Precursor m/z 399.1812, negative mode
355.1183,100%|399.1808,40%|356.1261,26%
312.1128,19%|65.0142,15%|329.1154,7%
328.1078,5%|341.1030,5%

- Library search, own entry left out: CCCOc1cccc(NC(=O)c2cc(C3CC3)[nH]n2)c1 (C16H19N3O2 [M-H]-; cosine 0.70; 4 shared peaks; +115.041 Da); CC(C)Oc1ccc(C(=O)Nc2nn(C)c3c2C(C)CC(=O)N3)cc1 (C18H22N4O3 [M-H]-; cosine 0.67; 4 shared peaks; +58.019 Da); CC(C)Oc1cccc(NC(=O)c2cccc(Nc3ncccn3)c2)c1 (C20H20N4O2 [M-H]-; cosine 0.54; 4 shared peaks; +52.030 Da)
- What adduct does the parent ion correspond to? [M-H]-
- What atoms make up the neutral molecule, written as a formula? C24H24N4O2
- Major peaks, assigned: 356.1261 C21H16N4O2-; 355.1183 C21H15N4O2-; 329.1154 C20H15N3O2-; 312.1128 C20H14N3O-; 65.0142 C3HN2-
- Rings/DBs: 15
- Name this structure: SHIN1
- Annotated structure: Cc1[nH]nc2c1C(c1cc(CO)cc(-c3ccccc3)c1)(C(C)C)C(C#N)=C(N)O2
- Which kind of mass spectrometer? Orbitrap ID-X
- CE: 30% (normalized)
